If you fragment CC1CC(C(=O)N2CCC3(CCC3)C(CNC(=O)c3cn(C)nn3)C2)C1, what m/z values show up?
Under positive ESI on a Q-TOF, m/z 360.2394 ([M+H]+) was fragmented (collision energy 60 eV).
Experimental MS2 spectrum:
Dominant (>30%):
67.0541 [C5H7+] 69.0700 [C5H9+] 81.0699 [C6H9+] 108.0813 [C7H10N+] 109.1017 [C8H13+] 138.1284 [C9H16N+] 165.1395 [C10H17N2+] 191.1548 [C12H19N2+]
Ion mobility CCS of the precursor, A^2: 191.9
